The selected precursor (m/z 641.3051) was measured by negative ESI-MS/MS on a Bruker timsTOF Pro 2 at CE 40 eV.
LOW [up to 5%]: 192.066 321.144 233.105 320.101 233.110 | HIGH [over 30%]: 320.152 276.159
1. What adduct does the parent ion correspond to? [2M-H]-
2. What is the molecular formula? C17H23NO5
3. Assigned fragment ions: 320.152 C17H22NO5-, 276.159 C16H22NO3-
4. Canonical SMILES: N1(C(=O)c2ccc(OCCC)c(OCC)c2)CCC(C(=O)O)C1
5. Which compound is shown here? 1-(3-ethoxy-4-propoxybenzoyl)pyrrolidine-3-carboxylic acid
